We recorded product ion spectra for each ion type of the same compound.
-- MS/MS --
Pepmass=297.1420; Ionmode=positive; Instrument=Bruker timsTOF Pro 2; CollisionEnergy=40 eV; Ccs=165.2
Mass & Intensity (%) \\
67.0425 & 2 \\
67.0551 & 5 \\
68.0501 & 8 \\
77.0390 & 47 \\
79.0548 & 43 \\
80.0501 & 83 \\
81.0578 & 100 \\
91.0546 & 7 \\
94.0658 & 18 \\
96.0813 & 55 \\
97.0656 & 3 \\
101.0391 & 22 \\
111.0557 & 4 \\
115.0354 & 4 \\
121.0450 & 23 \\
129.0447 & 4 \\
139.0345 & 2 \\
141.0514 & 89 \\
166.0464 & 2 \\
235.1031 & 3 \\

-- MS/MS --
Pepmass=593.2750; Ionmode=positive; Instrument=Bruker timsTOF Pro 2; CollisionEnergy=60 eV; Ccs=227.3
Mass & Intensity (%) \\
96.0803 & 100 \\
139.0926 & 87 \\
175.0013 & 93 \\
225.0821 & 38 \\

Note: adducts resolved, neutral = 296.1347 from 297.1420 as [M+H]+, 296.1339 from 593.2750 as [2M+H]+.
Formula: C15H18F2N2O2
Fragments: from the [M+H]+ precursor, 141.0514 C8H7F2+, 121.0450 C8H6F+, 96.0813 C6H10N+, 81.0578 C5H7N+, 77.0390 C6H5+
Smiles: c1ccc(CCNC(=O)N2CC(O)(C3CC3)C2)c(F)c1F
